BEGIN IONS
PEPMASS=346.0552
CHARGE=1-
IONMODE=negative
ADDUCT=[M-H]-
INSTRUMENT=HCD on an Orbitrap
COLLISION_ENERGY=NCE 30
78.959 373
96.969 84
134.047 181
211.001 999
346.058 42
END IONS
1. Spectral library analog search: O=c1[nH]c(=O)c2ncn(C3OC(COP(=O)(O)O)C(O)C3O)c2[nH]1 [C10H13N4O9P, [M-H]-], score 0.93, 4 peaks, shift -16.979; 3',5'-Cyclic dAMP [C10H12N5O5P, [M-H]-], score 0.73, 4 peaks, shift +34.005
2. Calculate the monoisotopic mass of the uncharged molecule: 347.0631
3. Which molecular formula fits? C10H14N5O7P
4. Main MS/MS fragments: 211.001 C5H8O7P-, 134.047 C5H4N5-, 78.959 O3P-
5. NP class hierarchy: Carbohydrates > Nucleosides
6. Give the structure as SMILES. Nc1ncnc2c1ncn2C1OC(CO)C(OP(=O)(O)O)C1O
7. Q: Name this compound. 3'-Adenylic acid
